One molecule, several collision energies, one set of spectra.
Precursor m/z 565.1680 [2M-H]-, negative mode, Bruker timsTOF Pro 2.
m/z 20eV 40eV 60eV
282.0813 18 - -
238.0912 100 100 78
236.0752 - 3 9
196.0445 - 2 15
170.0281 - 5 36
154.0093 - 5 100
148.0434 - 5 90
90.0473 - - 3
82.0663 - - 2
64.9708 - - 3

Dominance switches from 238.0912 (C12H16NO2S-) to 154.0093 (C7H6O2S-) across the collision energy range.
Fragments: 282.0813 C13H16NO4S-, 238.0912 C12H16NO2S-, 196.0445 C9H10NO2S-, 170.0281 C7H8NO2S-, 154.0093 C7H6O2S-, 148.0434 C5H10NO2S-
Formula: C13H17NO4S
Smiles: C=CCC(C)NS(=O)(=O)c1cccc(CC(=O)O)c1
